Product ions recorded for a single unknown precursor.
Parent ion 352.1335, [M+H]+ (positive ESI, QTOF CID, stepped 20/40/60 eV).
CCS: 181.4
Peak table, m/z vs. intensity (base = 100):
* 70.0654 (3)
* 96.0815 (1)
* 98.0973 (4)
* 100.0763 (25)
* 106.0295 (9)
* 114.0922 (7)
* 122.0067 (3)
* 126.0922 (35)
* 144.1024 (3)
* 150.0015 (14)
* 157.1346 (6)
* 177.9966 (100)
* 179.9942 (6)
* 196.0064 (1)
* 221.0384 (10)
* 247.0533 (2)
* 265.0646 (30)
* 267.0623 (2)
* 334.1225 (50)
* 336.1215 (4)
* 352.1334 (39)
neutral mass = 351.1253
precursor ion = C16H22N3O4S+
neutral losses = H2O (water) to 334.1225
formula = C16H21N3O4S
groups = amide, alcohol, tertiary amine, morpholine, furan, thiazole
smiles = CN(CC(O)CN1CCOCC1)C(=O)c1csc(-c2ccoc2)n1
name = 2-(furan-3-yl)-N-[2-hydroxy-3-(morpholin-4-yl)propyl]-N-methyl-1,3-thiazole-4-carboxamide
